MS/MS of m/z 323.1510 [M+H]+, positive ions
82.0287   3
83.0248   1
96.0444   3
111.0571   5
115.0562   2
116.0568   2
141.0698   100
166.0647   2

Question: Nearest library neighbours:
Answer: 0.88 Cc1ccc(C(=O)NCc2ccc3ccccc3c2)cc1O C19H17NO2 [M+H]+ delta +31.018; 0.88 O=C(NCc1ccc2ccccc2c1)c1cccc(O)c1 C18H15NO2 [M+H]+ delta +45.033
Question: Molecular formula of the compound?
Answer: C18H18N4O2
Question: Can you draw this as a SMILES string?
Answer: Cc1noc(C2CN(C(=O)NCc3cccc4ccccc34)C2)n1
Question: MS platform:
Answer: Bruker timsTOF Pro 2
Question: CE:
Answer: 40 eV
Question: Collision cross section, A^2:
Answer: 255.2
